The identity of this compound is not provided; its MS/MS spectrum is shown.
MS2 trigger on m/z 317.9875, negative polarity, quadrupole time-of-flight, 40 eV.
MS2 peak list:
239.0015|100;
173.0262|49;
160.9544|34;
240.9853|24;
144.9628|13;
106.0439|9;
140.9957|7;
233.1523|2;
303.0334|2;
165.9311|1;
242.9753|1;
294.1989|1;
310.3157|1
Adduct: [M-H]-
Neutral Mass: 318.9949
Precursor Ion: C11H10Cl2N3O2S-
Fragments: 173.0262 C5H7N3O2S-
Formula: C11H11Cl2N3O2S
Rdbe: 7
Groups: aniline nitrogen; sulfonamide; benzene ring; pyrazole; aryl chloride
Smiles: Cc1cc(NS(=O)(=O)c2cccc(Cl)c2Cl)nn1C
